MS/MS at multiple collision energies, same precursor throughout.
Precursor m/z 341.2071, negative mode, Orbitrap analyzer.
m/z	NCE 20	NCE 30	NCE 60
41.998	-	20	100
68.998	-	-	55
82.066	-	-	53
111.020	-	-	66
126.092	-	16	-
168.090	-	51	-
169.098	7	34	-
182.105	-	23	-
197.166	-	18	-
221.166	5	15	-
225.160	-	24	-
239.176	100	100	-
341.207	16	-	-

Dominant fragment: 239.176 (C13H23N2O2-) at low energy, 41.998 (CNO-) at high energy.
- What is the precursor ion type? [M-H]-
- Empirical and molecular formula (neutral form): C17H30N2O5
- Predicted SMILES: CCOC(=O)C1OC1C(=O)NC(CC(C)C)C(=O)NCCC(C)C
- What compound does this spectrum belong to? Aloxistatin
